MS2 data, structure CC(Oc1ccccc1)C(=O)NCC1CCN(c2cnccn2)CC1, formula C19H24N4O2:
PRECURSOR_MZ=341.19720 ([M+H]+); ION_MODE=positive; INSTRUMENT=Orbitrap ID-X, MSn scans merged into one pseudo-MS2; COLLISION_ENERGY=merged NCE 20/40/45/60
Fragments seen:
m/z|I(rel)|ion
51.02293|0.27|C4H3+
77.03842|0.17|C6H5+
95.04895|0.24|C6H7O+
108.05538|0.12|C5H6N3+
121.06444|0.35|C8H9O+
174.10244|0.17|C10H12N3+
176.11805|0.83|C10H14N3+
341.19653|1.00|C19H25N4O2+
